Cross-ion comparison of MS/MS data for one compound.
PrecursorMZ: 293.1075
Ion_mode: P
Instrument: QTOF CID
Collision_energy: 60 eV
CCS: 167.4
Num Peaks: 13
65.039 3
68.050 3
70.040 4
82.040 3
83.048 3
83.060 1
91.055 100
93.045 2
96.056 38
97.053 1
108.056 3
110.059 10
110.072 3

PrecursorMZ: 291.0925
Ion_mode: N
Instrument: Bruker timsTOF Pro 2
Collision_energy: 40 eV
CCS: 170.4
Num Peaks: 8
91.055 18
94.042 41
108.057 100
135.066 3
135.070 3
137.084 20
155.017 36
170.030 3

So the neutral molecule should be 292.1002 from 293.1075 as [M+H]+, 292.0998 from 291.0925 as [M-H]-.
1. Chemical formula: C13H16N4O2S
2. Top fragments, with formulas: from the [M-H]- precursor, 155.017 C7H7O2S-, 137.084 C6H9N4-, 108.057 C5H6N3-, 94.042 C4H4N3-, 91.055 C7H7-
3. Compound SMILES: Cc1ccc(S(=O)(=O)N2CCC(c3nnc[nH]3)C2)cc1
4. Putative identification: 3-[1-(4-methylbenzenesulfonyl)pyrrolidin-3-yl]-4H-1,2,4-triazole
